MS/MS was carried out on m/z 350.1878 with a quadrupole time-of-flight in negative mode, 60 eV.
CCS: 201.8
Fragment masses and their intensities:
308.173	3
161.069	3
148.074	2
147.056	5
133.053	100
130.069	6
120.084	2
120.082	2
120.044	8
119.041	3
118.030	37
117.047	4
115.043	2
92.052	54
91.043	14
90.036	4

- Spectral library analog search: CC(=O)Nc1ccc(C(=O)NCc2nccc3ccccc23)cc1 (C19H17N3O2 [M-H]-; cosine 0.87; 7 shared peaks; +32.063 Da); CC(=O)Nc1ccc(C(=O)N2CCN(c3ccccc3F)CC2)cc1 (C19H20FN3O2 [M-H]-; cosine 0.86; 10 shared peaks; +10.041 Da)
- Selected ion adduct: [M-H]-
- Based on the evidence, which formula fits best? C21H25N3O2
- Major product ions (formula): 133.053 C8H7NO-; 120.044 C7H6NO-; 118.030 C7H4NO-; 92.052 C6H6N-; 91.043 C6H5N-
- Substructures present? amide; aniline nitrogen; benzene ring; piperazine
- Deduced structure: N1(c2cccc(C)c2C)CCN(C(=O)c2ccc(NC(C)=O)cc2)CC1
